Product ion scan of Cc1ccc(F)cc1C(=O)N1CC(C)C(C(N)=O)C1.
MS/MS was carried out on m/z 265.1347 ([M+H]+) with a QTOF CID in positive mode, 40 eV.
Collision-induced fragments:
Mz: [83.030, 109.046, 137.041]
rel: [71, 1000, 743]
label: [null, "C7H6F+", "C8H6FO+"]
